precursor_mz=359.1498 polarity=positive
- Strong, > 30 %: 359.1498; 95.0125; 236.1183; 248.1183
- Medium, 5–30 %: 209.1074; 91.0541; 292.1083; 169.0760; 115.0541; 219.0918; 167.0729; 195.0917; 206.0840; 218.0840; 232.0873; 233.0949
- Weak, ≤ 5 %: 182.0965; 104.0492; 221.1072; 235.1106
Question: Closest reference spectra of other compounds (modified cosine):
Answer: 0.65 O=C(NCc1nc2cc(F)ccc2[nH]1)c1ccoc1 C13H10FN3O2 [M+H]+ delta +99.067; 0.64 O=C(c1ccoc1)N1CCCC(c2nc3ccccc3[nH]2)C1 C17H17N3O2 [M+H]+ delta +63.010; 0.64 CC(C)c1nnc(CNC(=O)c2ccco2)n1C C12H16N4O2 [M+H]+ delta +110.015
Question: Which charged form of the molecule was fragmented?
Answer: [M+H]+
Question: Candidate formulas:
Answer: C21H18N4O2 (-1.3 ppm), C14H23FN6S2 (+4.4 ppm), C12H27ClN4O4S (-4.6 ppm); 41 CHNOPSFCl formulas within 5 ppm
Question: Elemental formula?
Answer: C21H18N4O2
Question: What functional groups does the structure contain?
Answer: amide; benzene ring; furan; pyrazole
Question: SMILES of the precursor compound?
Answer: Cc1ccccc1-n1nc2c(c1-n1cccc1)CN(C(=O)c1ccco1)C2
Question: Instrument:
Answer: Orbitrap ID-X, MSn scans merged into one pseudo-MS2
Question: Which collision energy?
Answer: merged NCE 20/30/40/60
